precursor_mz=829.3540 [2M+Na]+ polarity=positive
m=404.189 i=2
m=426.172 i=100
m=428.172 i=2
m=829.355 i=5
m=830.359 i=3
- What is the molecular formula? C22H29NO4S
- Fragment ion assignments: 426.172 C22H29NNaO4S+
- In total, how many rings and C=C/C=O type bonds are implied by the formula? 9
- Instrument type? Bruker timsTOF Pro 2
- Collision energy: 20 eV
- CCS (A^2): 283.7
